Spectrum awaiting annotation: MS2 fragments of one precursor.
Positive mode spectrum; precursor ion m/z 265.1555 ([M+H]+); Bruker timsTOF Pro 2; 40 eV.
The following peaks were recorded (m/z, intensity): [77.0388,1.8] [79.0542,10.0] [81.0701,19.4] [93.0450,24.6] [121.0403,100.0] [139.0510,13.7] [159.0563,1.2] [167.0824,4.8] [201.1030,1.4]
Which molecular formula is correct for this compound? C14H20N2O3. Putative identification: ethyl 2-{[(1r,4r)-4-hydroxycyclohexyl]amino}pyridine-3-carboxylate. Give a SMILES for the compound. CCOC(=O)c1cccnc1NC1CCC(O)CC1.
